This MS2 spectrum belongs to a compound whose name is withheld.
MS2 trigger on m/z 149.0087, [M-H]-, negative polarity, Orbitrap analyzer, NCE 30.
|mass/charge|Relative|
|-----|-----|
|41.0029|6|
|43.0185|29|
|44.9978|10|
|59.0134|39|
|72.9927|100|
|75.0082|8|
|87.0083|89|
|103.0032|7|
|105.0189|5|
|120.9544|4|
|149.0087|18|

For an [M-H]- ion, the uncharged species has mass 149.0087 + 1.0073 = 150.0160 Da.
C4H6O6 (-3.1 ppm, RDBE 2) is the single formula within the 5 ppm limit.
MS2 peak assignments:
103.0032 C3H3O4-, loss of formic acid (or H2O + CO) (CH2O2)
87.0083 C3H3O3-, loss of CH2O3
75.0082 C2H3O3-, loss of C2H2O3
72.9927 C2HO3-, loss of C2H4O3
59.0134 C2H3O2-, loss of C2H2O4; acetate or sugar cross-ring ion
44.9978 CHO2-, loss of C3H4O4
43.0185 C2H3O-, loss of C2H2O5
Chemical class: Organic oxygen compounds > Organooxygen compounds > Carbohydrates and carbohydrate conjugates
Occurs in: Punica granatum, Vitis vinifera, among others
Record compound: Tartaric acid [C4H6O6] O=C(O)C(O)C(O)C(=O)O
